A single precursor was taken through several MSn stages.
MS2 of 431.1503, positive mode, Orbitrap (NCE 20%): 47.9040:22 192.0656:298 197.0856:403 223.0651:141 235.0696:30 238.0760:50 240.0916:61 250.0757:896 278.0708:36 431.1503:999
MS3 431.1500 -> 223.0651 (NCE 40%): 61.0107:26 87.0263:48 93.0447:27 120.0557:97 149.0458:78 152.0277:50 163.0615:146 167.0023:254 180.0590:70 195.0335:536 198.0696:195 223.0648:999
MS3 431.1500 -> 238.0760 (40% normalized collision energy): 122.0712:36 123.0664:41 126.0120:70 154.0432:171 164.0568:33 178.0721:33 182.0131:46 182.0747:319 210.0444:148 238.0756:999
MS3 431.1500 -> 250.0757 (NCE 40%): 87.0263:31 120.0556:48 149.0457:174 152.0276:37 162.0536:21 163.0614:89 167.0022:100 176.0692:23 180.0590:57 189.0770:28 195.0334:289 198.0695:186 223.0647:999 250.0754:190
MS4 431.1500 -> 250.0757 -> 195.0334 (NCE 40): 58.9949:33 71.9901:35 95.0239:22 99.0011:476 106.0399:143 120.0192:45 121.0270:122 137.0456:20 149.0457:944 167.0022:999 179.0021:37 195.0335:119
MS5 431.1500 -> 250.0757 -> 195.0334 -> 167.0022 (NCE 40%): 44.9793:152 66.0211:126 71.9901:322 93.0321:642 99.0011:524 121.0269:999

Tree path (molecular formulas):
C19H23N6O4S+ -(C10H11NO3)-> C9H12N5OS+
C19H23N6O4S+ -(C9H11NO3)-> C10H12N5OS+ -(C3H5N)-> C7H7N4OS+ -(C2H4)-> C5H3N4OS+
{"adduct": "[M+H]+", "formula": "C19H22N6O4S", "name": "N-(3,4-DIMETHOXYPHENYL)-2-[3-OXO-7-(THIOMORPHOLIN-4-YL)-2H,3H-[1,2,4]TRIAZOLO[4,3-A]PYRIMIDIN-2-YL]ACETAMIDE", "smiles": "COc1ccc(NC(=O)Cn2nc3nc(N4CCSCC4)ccn3c2=O)cc1OC"}
